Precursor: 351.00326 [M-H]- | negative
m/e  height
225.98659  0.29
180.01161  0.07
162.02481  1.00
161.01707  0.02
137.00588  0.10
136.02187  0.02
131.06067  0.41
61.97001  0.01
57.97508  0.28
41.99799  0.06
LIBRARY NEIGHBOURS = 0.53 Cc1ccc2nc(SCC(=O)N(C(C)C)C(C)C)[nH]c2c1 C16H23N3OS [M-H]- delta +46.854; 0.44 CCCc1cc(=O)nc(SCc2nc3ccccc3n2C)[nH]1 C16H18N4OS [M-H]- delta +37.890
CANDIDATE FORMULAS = C15H13ClN2O2S2 (-0.5 ppm), C13H9N2O8P (+2.5 ppm), C10H2F2N8O5 (-3.1 ppm), C17H14Cl2O2S (+3.9 ppm); 76 CHNOPSFCl formulas within 5 ppm
FORMULA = C15H13ClN2O2S2
PRECURSOR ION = C15H12ClN2O2S2-
FRAGMENTS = 180.01161 C8H6NO2S-; 57.97508 CNS-
SMILES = Cc1ccc2c(c1)NC(SCc1ccccc1Cl)=NS2(=O)=O
INSTRUMENT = Orbitrap ID-X
COLLISION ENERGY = NCE 60%
